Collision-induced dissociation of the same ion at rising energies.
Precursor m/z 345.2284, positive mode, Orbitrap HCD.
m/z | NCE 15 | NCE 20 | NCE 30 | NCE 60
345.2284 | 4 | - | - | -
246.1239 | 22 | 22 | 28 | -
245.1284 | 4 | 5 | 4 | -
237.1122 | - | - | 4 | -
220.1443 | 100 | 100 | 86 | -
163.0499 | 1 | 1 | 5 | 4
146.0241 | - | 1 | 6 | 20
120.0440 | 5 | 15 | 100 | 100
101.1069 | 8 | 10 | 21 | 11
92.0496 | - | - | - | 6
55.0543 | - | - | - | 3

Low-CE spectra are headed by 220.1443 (C12H18N3O+); high-CE spectra are headed by 120.0440 (C7H6NO+).
What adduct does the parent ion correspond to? [M+H]+
Note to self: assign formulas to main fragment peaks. 246.1239 C13H16N3O2+; 220.1443 C12H18N3O+; 146.0241 C8H4NO2+; 120.0440 C7H6NO+; 101.1069 C5H13N2+
Candidate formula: C19H28N4O2
Compound: N-cyclohexyl-N'-{2-[(4-methyl-1-piperazinyl)carbonyl]phenyl}urea
Top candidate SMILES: CN1CCN(C(=O)c2ccccc2NC(=O)NC2CCCCC2)CC1
